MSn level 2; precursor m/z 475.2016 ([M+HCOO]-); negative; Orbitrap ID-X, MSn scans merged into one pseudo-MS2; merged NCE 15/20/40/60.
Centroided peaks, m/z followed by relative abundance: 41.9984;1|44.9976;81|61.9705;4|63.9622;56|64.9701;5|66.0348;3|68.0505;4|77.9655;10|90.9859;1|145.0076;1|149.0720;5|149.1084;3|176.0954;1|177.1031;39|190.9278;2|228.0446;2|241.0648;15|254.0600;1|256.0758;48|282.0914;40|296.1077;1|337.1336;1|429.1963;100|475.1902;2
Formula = C22H30N4O3S
Precursor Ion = C23H31N4O5S-
Smiles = CCN1CCCn2cc(S(=O)(=O)NC3CCN(Cc4ccccc4)CC3)cc2C1=O
Name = N-(1-BENZYLPIPERIDIN-4-YL)-2-ETHYL-1-OXO-1H,2H,3H,4H,5H-PYRROLO[1,2-A][1,4]DIAZEPINE-8-SULFONAMIDE
